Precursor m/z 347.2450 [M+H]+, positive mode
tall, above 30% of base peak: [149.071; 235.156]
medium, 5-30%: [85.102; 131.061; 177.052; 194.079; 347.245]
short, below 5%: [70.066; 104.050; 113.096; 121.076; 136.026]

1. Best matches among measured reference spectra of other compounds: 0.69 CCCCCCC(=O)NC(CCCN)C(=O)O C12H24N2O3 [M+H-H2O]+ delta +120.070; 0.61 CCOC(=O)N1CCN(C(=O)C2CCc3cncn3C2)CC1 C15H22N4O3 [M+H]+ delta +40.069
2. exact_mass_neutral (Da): 346.2369
3. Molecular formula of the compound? C19H30N4O2
4. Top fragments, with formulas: 235.156 C12H19N4O+; 149.071 C8H9N2O+; 131.061 C8H7N2+; 121.076 C7H9N2+; 85.102 C6H13+; 70.066 C4H8N+
5. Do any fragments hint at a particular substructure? 70.066 = pyrrolinium (proline/pyrrolidine immonium)
6. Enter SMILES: CCCC(CC)C(=O)N1CCC(NC(=O)c2cncnc2C(C)C)C1
7. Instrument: Bruker timsTOF Pro 2
8. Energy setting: stepped 20/40/60 eV
9. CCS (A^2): 189.6
